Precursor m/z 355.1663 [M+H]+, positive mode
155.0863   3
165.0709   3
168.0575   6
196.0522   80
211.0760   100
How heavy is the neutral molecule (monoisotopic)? 354.1580. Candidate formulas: C15H25F3N2O2S (+0.4 ppm), C20H22N2O4 (+3.0 ppm), C16H28ClFO5 (-5.4 ppm); 65 CHNOPSFCl formulas within 10 ppm. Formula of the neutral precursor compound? C20H22N2O4. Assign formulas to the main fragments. 211.0760 C14H11O2+, 196.0522 C13H8O2+, 168.0575 C12H8O+, 165.0709 C13H9+. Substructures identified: amide, alcohol, methoxy, benzene ring, pyrrolidine. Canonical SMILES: COc1ccccc1-c1ccccc1C(=O)N1CC(O)C(CC(N)=O)C1. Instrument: Bruker timsTOF Pro 2. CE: 40 eV. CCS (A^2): 180.4.
